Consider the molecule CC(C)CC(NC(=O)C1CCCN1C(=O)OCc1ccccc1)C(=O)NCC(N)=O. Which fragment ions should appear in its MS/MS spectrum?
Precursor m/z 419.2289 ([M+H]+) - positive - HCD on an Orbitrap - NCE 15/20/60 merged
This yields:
peak_mz	RA	assignment
91.0538	1.00	C7H7+
345.1805	0.19	C19H25N2O4+
160.1119	0.17	C11H14N+
317.1858	0.17	C18H25N2O3+
70.0648	0.08	C4H8N+
232.0967	0.07	C13H14NO3+
402.2026	0.04	C21H28N3O5+
211.1439	0.03	C11H19N2O2+
227.1391	0.03	C11H19N2O3+
176.1435	0.03
86.0961	0.02	C5H12N+
183.1491	0.02	C10H19N2O+
204.1020	0.02	C12H14NO2+
